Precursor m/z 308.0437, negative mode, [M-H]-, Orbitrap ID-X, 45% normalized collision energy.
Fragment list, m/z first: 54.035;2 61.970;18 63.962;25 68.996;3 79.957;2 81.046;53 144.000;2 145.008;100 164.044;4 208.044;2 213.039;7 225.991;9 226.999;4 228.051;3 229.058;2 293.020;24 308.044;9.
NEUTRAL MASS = 309.0507
PRECURSOR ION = C9H9F3N5O2S-
FRAGMENTS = 293.020 C8H6F3N5O2S-; 226.999 C5H4F3N3O2S-; 225.991 C5H3F3N3O2S-; 164.044 C5H5F3N3-; 145.008 C4H5N2O2S-; 81.046 C4H5N2-; 63.962 O2S-; 61.970 NOS-
NEUTRAL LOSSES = CH3 (a methyl radical) to 293.020
FORMULA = C9H10F3N5O2S
RDBE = 6
SMILES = Cn1cc(S(=O)(=O)Nc2cn(C)nc2C(F)(F)F)cn1
NAME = 1-methyl-N-[1-methyl-3-(trifluoromethyl)-1H-pyrazol-4-yl]-1H-pyrazole-4-sulfonamide
